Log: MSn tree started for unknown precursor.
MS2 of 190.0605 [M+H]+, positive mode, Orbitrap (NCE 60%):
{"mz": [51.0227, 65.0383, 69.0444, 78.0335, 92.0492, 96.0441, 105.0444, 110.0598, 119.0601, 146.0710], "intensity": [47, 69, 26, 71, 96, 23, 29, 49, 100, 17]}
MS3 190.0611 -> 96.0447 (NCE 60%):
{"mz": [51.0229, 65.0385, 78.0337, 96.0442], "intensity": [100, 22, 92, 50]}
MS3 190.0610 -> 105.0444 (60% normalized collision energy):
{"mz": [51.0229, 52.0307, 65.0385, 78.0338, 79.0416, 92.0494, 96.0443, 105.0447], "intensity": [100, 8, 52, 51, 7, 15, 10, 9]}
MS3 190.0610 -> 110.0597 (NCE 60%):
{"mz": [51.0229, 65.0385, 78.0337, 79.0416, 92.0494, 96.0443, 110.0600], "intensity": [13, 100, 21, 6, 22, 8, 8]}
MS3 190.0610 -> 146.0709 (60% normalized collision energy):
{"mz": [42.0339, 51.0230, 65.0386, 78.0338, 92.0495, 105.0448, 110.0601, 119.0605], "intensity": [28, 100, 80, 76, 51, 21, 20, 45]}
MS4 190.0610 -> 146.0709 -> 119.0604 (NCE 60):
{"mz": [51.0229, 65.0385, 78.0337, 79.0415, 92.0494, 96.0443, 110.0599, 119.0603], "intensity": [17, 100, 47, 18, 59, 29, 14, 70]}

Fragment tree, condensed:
C9H8N3O2+ -(C4H2N2O)-> C5H6NO+
C9H8N3O2+ -(CO2)-> C8H8N3+ -(CHN)-> C7H7N2+
Best-fit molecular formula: C9H7N3O2. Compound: 5-(1H-Imidazol-1-yl)picolinic acid. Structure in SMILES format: n1cc(-n2ccnc2)ccc1C(=O)O.
